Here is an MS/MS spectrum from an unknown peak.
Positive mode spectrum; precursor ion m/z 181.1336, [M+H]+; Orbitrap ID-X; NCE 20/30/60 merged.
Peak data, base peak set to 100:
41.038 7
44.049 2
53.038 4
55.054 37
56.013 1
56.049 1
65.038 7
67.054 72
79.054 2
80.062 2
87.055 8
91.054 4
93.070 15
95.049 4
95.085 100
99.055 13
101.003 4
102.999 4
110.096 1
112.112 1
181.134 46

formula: C10H16N2O
name: Rilmenidine
smiles: C1COC(NC(C2CC2)C2CC2)=N1
